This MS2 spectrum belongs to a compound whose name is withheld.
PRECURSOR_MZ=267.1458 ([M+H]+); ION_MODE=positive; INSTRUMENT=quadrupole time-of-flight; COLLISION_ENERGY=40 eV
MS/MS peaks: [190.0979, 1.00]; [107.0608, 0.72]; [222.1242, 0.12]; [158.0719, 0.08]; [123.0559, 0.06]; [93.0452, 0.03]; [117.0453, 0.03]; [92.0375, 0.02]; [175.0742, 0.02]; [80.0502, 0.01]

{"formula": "C12H18N4O3", "smiles": "COc1cc(C)nc(N2CC(OC)CC2C(N)=O)n1", "name": "(2S,4S)-4-methoxy-1-(4-methoxy-6-methylpyrimidin-2-yl)pyrrolidine-2-carboxamide"}
